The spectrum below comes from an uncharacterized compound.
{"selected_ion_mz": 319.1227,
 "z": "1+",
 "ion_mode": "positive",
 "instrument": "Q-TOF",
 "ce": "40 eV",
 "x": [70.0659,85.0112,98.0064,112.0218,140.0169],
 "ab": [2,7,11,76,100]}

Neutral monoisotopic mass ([M+H]+): 319.1227 - 1.0073 = 318.1154 Da
Considering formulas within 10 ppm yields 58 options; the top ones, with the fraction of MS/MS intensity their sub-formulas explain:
C9H17F3N4O5 +1.0 ppm, 100%
C15H18N4O2S +1.2 ppm, 100%
C10H19ClN8S +3.9 ppm, 100%
C12H16F2N4O4 +4.6 ppm, 100%
Fragment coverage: C15H18N4O2S equals C9H17F3N4O5. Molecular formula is C15H18N4O2S (+1.2 ppm, RDBE 9).
Breaking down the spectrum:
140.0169 C6H6NOS+, loss of C9H13N3O
112.0218 C5H6NS+, loss of C10H13N3O2
98.0064 C4H4NS+, loss of C11H15N3O2
Formula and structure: C15H18N4O2S; C1CC1c1nc(C2CCCN2C(=O)CCc2cscn2)no1
